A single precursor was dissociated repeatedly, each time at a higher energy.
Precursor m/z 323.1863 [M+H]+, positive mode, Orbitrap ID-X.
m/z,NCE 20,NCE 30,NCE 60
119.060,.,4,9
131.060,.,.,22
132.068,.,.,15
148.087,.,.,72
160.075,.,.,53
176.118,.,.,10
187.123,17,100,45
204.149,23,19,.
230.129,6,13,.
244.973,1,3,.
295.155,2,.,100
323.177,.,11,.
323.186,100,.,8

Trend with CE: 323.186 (C19H23N4O+) dominant early, 295.155 (C17H19N4O+) dominant late.
Assign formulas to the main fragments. 295.155 C17H19N4O+, 204.149 C12H18N3+, 187.123 C12H15N2+, 176.118 C10H14N3+, 160.075 C10H10NO+, 148.087 C8H10N3+, 132.068 C8H8N2+, 131.060 C8H7N2+. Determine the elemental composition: C19H22N4O. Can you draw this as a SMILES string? c1(=O)cccc2n1CC1CC2CN(c2cc(C3CCC3)ncn2)C1.
